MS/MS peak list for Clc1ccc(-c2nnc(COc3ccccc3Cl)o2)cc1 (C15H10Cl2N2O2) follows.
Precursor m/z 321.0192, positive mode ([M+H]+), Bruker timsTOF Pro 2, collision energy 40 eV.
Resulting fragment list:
abundant [above 30% of base peak]: 137.016, 138.995 [C7H4ClO+] | less abundant [5-30%]: 101.039, 102.047, 111.000 [C6H4Cl+], 152.014, 194.024 | low abundance [below 5%]: 125.003, 151.018, 159.056 [C9H7N2O+]
Ion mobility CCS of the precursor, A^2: 171.8
